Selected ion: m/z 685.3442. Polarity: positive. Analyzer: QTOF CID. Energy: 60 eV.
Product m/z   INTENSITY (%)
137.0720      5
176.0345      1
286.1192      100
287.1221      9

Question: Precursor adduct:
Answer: [2M+H]+
Question: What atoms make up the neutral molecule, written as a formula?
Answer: C18H22N4O3
Question: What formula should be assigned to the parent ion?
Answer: C36H45N8O6+
Question: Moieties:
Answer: amide, methoxy, benzene ring, pyrazole
Question: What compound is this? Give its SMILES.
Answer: COc1ccc(NC(=O)c2cc(C(C)C)[nH]n2)c(C(=O)NC2CC2)c1
